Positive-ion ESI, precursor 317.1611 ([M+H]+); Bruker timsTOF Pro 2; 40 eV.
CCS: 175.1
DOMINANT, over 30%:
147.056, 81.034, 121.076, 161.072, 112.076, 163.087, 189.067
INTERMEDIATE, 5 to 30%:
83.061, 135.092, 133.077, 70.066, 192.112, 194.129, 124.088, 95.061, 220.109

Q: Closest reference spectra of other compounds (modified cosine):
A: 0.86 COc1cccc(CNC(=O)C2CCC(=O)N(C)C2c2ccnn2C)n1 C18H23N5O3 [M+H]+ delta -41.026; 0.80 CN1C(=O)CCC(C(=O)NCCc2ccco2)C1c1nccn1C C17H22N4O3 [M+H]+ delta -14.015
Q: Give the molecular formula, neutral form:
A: C16H20N4O3
Q: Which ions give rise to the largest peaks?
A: 147.056 C8H7N2O+; 121.076 C7H9N2+; 81.034 C5H5O+
Q: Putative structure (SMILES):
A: n1ccc(C2C(C(=O)NCc3ccco3)CCC(=O)N2C)n1C
